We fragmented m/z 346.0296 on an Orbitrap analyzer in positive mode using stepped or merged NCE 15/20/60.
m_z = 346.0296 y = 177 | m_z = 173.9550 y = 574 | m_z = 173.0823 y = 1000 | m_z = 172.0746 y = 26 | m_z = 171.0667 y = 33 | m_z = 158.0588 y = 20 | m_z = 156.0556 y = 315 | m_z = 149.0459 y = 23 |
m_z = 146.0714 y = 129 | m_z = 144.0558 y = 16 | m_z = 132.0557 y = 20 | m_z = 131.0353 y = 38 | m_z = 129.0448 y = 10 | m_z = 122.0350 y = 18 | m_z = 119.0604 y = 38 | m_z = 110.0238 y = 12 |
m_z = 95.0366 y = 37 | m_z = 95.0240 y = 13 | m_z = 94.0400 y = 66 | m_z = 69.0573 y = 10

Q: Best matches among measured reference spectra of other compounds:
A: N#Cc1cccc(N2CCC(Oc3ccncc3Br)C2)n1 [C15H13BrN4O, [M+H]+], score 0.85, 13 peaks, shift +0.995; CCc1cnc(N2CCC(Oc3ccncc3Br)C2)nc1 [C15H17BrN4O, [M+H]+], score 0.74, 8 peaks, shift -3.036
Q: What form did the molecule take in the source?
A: [M+H]+
Q: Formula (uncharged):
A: C14H12BrN5O
Q: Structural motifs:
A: nitrile; pyridine; pyrrolidine; aryl bromide
Q: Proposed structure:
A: N#Cc1nccnc1N1CCC(Oc2ccncc2Br)C1
